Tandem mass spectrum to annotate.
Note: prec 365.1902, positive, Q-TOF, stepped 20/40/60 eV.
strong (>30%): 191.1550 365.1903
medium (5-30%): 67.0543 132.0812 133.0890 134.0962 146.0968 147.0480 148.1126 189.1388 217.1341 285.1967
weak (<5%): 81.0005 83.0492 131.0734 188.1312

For [M+H]+ the neutral molecule weighs 365.1902 - 1.0073 = 364.1829.
Mass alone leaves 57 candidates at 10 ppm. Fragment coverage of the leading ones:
C19H26ClFN4 -0.2 ppm, 87%
C17H22F2N6O +1.7 ppm, 89%
C19H28N2O3S +2.4 ppm, 97%
C12H25FN8O2S +6.6 ppm, 92%
Taking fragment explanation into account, C19H28N2O3S ranks highest (+2.4 ppm; RDBE 7).
Fragment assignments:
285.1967 C18H25N2O+, loss of CH4O2S
217.1341 C13H17N2O+, loss of C6H12O2S
191.1550 C12H19N2+, loss of C7H10O3S
148.1126 C10H14N+, loss of C9H15NO3S
147.0480 C6H11O2S+, loss of C13H18N2O
133.0890 C9H11N+, loss of C10H18NO3S
132.0812 C9H10N+, loss of C10H19NO3S
Product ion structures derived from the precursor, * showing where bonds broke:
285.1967 *CC1(CC(=O)N2CCN(c3cc(C)ccc3C)CC2)CC1
217.1341 *C(=O)N1CCN(c2cc(C)ccc2C)CC1
191.1550 *N1CCN(c2cc(C)ccc2C)CC1
147.0480 *CC1(CS(C)(=O)=O)CC1
The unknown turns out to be 1-[4-(2,5-dimethylphenyl)piperazin-1-yl]-2-[1-(methanesulfonylmethyl)cyclopropyl]ethan-1-one; its formula is C19H28N2O3S and its SMILES is Cc1ccc(C)c(N2CCN(C(=O)CC3(CS(C)(=O)=O)CC3)CC2)c1.
